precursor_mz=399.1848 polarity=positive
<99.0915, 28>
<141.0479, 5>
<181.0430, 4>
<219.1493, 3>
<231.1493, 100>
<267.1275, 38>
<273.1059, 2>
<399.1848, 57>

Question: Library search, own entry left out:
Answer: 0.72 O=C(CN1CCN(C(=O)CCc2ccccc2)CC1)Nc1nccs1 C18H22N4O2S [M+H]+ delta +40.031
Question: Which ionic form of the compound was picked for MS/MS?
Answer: [M+H]+
Question: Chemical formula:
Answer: C21H26N4O2S
Question: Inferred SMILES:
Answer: O=C(CN1CCN(C(=O)Cc2ccc(C)cc2)CC1)Nc1nc2c(s1)CCC2
Question: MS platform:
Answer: Orbitrap ID-X
Question: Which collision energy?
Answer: NCE 20%
